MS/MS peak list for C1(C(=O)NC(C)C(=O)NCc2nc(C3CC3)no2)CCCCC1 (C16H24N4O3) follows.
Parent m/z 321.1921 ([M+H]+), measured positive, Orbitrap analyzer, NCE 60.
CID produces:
**INTENSE** 83.085, 55.054, 44.049
